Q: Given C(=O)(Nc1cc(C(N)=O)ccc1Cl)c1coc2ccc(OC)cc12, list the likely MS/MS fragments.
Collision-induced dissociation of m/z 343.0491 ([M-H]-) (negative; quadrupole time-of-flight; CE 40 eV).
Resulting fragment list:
292.0481 | 6 [C16H8N2O4-] / 285.0187 | 5 [C15H8ClNO3-] / 249.0424 | 8 / 194.9971 | 6 [C8H4ClN2O2-] / 132.0216 | 100
CCS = 176.2
